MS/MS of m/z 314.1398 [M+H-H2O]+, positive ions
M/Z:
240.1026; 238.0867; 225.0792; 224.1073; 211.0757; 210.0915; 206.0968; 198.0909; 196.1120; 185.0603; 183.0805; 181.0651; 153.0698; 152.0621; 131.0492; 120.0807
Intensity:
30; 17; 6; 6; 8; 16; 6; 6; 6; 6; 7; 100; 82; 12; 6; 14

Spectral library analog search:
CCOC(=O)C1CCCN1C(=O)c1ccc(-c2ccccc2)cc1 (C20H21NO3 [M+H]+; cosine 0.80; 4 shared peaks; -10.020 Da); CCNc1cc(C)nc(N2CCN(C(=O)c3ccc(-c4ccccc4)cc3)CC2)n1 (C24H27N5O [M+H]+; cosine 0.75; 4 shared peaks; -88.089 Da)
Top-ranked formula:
C18H21NO5
Rings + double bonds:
9
Which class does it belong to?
Amaryllidaceae alkaloids / Tazettine-type amaryllidaceae alkaloids
Substructures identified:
alcohol, methoxy, tertiary amine, benzene ring, pyrrolidine
Give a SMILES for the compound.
COC1C=CC23c4cc5c(cc4COC2(O)CN(C)C3C1)OCO5
Best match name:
Tazettine
Which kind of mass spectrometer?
Orbitrap ID-X
Which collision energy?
NCE 60%
